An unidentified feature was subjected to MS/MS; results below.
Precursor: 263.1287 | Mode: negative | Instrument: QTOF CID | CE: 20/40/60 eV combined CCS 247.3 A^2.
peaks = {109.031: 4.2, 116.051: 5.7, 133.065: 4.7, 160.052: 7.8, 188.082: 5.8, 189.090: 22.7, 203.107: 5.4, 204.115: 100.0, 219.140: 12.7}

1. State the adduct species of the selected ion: [M-H]-
2. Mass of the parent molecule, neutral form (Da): 264.1362
3. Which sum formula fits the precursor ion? C15H19O4-
4. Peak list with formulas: 219.140 C14H19O2-, 204.115 C13H16O2-, 189.090 C12H13O2-
5. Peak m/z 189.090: C12H13O2-
6. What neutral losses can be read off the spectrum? CO2 (carbon dioxide) to 219.140
7. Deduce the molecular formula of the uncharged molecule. C15H20O4
8. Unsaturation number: 6
9. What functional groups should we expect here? carboxylic acid; methoxy; benzene ring
10. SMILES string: COc1ccc(C2(C(=O)O)CCCCC2)cc1OC
